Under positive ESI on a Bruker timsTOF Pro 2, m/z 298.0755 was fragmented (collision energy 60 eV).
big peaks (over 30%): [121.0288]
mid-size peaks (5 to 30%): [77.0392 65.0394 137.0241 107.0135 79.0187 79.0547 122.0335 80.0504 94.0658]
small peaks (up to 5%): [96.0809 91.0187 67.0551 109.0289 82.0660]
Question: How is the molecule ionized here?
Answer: [M+H]+
Question: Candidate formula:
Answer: C13H15NO5S
Question: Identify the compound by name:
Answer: [(1R,5S,6R)-3-(1,3-dioxaindane-5-sulfonyl)-3-azabicyclo[3.1.0]hexan-6-yl]methanol
Question: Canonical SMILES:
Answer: O=S(=O)(c1ccc2c(c1)OCO2)N1CC2C(CO)C2C1
